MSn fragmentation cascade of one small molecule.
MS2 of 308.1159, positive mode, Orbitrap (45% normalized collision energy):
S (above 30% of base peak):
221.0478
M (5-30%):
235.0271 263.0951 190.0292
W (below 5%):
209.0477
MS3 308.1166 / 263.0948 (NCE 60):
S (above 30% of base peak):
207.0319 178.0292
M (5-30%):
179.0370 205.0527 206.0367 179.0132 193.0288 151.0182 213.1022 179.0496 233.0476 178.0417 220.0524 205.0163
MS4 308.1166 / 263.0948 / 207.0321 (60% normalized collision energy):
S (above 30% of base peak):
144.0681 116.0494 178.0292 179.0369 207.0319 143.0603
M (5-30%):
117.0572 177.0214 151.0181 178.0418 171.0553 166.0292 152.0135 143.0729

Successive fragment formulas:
C15H19ClN3O2+, minus CH3NO gives C14H16ClN2O+, minus C4H8 gives C10H8ClN2O+
Question: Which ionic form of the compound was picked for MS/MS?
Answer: [M+H]+
Question: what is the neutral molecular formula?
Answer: C15H18ClN3O2
Question: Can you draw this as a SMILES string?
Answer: COc1ccc2ncc(Cl)c(NCC(C)(C)C(N)=O)c2c1
